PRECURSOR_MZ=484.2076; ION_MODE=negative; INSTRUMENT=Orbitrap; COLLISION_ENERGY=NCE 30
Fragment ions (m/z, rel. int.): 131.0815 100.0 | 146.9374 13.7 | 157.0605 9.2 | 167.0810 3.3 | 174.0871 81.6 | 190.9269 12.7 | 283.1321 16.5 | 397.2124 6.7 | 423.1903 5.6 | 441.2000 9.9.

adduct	[M-H]-
formula	C25H31N3O7
precursor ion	C25H30N3O7-
fragments	441.2000 C24H29N2O6-; 283.1321 C18H19O3-; 174.0871 C6H12N3O3-; 157.0605 C6H9N2O3-; 131.0815 C5H11N2O2-
groups	carboxylic acid, amide, urea, benzene ring, furan
smiles	Cc1c(CC(=O)NC(CCCNC(N)=O)C(=O)O)c(=O)oc2c(C)c3occ(C(C)(C)C)c3cc12
name	EiM07-29236
